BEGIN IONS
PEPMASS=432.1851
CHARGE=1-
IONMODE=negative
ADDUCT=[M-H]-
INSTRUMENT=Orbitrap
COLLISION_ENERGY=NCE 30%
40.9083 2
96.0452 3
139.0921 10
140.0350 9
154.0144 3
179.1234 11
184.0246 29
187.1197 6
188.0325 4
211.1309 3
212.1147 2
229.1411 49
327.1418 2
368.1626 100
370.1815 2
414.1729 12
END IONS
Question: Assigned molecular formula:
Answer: C15H27N7O8
Question: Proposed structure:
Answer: NC(N)=NCCCC(N)C(=O)NCC(=O)NC(CC(=O)O)C(=O)NC(CO)C(=O)O
Question: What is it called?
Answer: Arg-gly-asp-ser
